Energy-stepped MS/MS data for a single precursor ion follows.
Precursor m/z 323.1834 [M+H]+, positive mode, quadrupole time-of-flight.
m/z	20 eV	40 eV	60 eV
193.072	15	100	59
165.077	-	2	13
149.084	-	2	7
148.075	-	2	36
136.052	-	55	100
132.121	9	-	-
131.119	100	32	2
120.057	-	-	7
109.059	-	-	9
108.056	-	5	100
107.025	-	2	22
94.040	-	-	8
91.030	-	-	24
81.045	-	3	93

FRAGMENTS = 193.072 C8H9N4O2+, 131.119 C6H15N2O+, 81.045 C4H5N2+
FORMULA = C14H22N6O3
SMILES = CC(C)NC(=O)CN(C)Cc1nc2c(=O)n(C)c(=O)n(C)c2[nH]1
NAME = 2-{[(1,3-dimethyl-2,6-dioxo-2,3,6,9-tetrahydro-1H-purin-8-yl)methyl](methyl)amino}-N-(propan-2-yl)acetamide
